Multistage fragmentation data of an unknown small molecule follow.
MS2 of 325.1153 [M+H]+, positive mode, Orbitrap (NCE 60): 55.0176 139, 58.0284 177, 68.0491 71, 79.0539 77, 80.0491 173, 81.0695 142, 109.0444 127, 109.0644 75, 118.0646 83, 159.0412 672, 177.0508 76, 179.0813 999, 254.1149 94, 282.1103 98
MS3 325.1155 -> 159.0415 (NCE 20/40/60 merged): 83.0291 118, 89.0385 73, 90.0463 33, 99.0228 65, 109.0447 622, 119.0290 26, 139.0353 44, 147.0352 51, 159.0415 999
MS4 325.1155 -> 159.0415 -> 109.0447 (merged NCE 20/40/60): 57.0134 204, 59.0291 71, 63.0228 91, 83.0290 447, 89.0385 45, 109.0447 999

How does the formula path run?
C16H16F3N2O2+ -(C8H10N2O2)-> C8H6F3+ -(CF2)-> C7H6F+
FORMULA	C16H15F3N2O2
SMILES	CN1C(=O)NC(c2cccc(C(F)(F)F)c2)C2=C1CCCC2=O
NAME	1-methyl-4-[3-(trifluoromethyl)phenyl]-4,6,7,8-tetrahydroquinazoline-2,5(1H,3H)-dione
